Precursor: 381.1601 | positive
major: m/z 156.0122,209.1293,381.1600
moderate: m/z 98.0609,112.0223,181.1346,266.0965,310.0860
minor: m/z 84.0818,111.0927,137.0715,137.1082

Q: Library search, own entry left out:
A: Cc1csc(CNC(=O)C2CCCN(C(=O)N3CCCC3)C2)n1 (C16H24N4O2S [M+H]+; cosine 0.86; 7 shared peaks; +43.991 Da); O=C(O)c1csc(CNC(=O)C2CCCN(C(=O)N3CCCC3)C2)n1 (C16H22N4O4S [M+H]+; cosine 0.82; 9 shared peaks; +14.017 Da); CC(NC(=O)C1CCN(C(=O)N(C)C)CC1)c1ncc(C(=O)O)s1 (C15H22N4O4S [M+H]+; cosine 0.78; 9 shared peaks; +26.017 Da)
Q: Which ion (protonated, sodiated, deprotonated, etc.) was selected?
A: [M+H]+
Q: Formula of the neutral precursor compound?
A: C17H24N4O4S
Q: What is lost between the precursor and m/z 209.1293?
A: C6H8N2O2S
Q: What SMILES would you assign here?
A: CC(NC(=O)C1CCCN(C(=O)N2CCCC2)C1)c1ncc(C(=O)O)s1
Q: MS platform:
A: Bruker timsTOF Pro 2
Q: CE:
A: stepped 20/40/60 eV
Q: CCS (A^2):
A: 194.2
